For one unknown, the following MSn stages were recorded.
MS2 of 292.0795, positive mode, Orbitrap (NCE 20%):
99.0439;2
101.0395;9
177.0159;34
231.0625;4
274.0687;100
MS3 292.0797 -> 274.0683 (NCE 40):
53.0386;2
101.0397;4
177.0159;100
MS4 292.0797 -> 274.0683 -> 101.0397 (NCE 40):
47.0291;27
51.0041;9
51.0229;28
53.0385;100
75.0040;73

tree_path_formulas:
C12H13F3NO4+ -(H2O)-> C12H11F3NO3+
Q: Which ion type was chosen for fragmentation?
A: [M+H]+
Q: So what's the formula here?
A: C12H12F3NO4
Q: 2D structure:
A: Cc1occ(C(F)(F)F)c1C(=O)NCC1(C(=O)O)CC1
